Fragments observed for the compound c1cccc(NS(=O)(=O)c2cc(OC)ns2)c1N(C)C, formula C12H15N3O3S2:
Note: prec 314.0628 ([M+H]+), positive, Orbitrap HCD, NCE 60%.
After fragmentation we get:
Abundant, over 30%: 121.0758 [C7H9N2+] 136.0993 [C8H12N2+] | Less abundant, 5 to 30%: 94.0649 [C6H8N+] 106.0648 [C7H8N+] 107.0726 [C7H9N+] 118.0648 [C8H8N+] 135.0914 [C8H11N2+] | Low abundance, up to 5%: 104.0492 [C7H6N+]
